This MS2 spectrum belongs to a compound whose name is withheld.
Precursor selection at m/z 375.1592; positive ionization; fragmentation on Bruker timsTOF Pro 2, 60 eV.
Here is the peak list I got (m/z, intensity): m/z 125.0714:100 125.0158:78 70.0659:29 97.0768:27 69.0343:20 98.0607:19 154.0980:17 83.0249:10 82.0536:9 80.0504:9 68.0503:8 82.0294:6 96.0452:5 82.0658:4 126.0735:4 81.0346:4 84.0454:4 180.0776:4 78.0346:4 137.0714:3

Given [M+H]+, one obtains M = 375.1592 - 1.0073 = 374.1519 Da.
Considering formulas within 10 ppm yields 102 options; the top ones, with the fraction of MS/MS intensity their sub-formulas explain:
C15H24FN4O4P 0.0 ppm, 100%
C14H20F2N6O4 +1.4 ppm, 100%
C17H22N6O2S -1.5 ppm, 99%
C12H22F4N6OS +2.0 ppm, 100%
C19H23ClN4O2 +2.6 ppm, 99%
Candidates C19H23ClN4O2 and C14H20F2N6O4 explain the spectrum equally; C19H23ClN4O2 is correct (+2.6 ppm, RDBE 10).
Taking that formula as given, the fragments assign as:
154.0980 C7H12N3O+, loss of C12H12ClNO
125.0714 C6H9N2O+, loss of C13H15ClN2O
125.0158 C7H6Cl+, loss of C12H18N4O2; chlorobenzyl
98.0607 C5H8NO+, loss of C14H16ClN3O
97.0768 C5H9N2+, loss of C14H15ClN2O2
83.0249 C3H3N2O+, loss of C16H21ClN2O
82.0536 C4H6N2+, loss of C15H18ClN2O2
70.0659 C4H8N+, loss of C15H16ClN3O2; pyrrolinium (proline/pyrrolidine immonium)
69.0343 C4H5O+, loss of C15H19ClN4O
Interpreted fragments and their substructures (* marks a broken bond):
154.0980 *N1CCC(c2nc(C)no2)C1
125.0158 *C(*)c1ccc(Cl)cc1
98.0607 *C(=O)N1CCC(*)C1
83.0249 *c1nc(C)no1
The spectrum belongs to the C19H23ClN4O2 compound Cc1noc(C2CCN(C(=O)NC3CCC(c4ccc(Cl)cc4)C3)C2)n1.
